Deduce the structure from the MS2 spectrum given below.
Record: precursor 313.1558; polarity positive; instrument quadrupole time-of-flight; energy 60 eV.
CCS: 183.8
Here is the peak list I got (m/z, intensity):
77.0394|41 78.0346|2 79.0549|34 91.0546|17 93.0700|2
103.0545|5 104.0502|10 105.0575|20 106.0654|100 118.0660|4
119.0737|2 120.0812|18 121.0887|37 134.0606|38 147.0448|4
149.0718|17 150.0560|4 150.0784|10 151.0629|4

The [M+H]+ assignment implies a neutral mass of 313.1558 - 1.0073 = 312.1485 Da.
A 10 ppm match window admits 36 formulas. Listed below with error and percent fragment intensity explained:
C15H21FN2O4 0.0 ppm, 100%
C11H20N8OS +1.4 ppm, 100%
C18H20N2O3 +3.6 ppm, 100%
Tied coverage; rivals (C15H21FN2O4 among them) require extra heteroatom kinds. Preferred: C18H20N2O3, +3.6 ppm, RDBE 10.
Peak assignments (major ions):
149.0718 C8H9N2O+, loss of C10H12O2
134.0606 C8H8NO+, loss of C10H13NO2
121.0887 C8H11N+, loss of C10H10NO3
120.0812 C8H10N+, loss of C10H11NO3; phenylalanine immonium
106.0654 C7H8N+, loss of C11H13NO3
105.0575 C7H7N+, loss of C11H14NO3
91.0546 C7H7+, loss of C11H14N2O3; benzyl/tropylium
79.0549 C6H7+, loss of C12H14N2O3
77.0394 C6H5+, loss of C12H16N2O3; phenyl
Substructures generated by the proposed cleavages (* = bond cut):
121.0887 *c1cccc(N(C)C)c1
120.0812 *c1cccc(N(C)C)c1
91.0546 *Cc1ccccc1
79.0549 *c1ccccc1
Pretty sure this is (2S)-2-{[3-(dimethylamino)phenyl]formamido}-3-phenylpropanoic acid, C18H20N2O3, SMILES CN(C)c1cccc(C(=O)NC(Cc2ccccc2)C(=O)O)c1.
